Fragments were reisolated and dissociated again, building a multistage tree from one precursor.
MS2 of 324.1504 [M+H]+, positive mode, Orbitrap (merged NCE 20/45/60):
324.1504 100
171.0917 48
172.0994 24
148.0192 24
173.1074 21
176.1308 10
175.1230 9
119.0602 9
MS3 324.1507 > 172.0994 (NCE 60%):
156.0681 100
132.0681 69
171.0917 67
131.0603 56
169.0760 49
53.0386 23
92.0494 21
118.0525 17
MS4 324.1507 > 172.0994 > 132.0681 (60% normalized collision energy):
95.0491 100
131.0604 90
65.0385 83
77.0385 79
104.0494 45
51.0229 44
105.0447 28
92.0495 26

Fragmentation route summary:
C19H19FN3O+ -(C8H7FNO)-> C11H12N2+ -(C3H4)-> C8H8N2+
Formula: C19H18FN3O
Smiles: N#Cc1ccc(C(=O)Nc2ccccc2N2CCCCC2)c(F)c1
